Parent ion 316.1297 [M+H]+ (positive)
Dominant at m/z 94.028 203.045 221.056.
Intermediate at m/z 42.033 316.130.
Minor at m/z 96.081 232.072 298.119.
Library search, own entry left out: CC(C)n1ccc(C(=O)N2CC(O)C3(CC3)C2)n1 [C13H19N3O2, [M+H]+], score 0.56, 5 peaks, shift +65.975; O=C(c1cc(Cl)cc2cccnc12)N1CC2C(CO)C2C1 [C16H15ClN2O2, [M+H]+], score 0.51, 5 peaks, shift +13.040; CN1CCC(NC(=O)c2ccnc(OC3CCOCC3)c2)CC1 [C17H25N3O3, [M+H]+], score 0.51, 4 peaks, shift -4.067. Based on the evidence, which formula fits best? C16H17N3O4. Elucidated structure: Cc1nc(-c2ccco2)[nH]c(=O)c1C(=O)N1CCC2CC2(O)C1. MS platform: Orbitrap ID-X. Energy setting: merged NCE 15/20/60.
